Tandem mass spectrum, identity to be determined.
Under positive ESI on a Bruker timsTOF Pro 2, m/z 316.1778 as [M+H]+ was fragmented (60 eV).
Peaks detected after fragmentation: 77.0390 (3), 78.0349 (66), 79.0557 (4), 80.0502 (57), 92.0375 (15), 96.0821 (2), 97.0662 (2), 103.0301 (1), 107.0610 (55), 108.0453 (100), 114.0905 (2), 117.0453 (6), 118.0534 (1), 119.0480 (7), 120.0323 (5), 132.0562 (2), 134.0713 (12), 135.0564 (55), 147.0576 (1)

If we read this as [M+H]+, the neutral should be 316.1778 - 1.0073 = 315.1705 Da.
The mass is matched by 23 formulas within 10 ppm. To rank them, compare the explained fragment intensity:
C13H22FN5O3 -0.5 ppm, 100%
C16H21N5O2 +3.2 ppm, 100%
C11H22ClN9 +5.9 ppm, 98%
While C16H21N5O2 and C13H22FN5O3 explain an equal share of the peaks, the assignment goes to C16H21N5O2 (+3.2 ppm, RDBE 9).
Main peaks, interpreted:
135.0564 C7H7N2O+, loss of C9H15N3O
108.0453 C6H6NO+, loss of C10H16N4O
107.0610 C6H7N2+, loss of C10H15N3O2
80.0502 C5H6N+, loss of C11H16N4O2
78.0349 C5H4N+, loss of C11H18N4O2
Annotated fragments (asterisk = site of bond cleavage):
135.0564 *C(=O)c1cccnc1NC
108.0453 *C(=O)c1cccnc1*
107.0610 *c1cccnc1NC
80.0502 *c1cccnc1*
Output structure CNc1ncccc1C(=O)NC1CC(Cn2ccnc2)CC1O, formula C16H21N5O2.
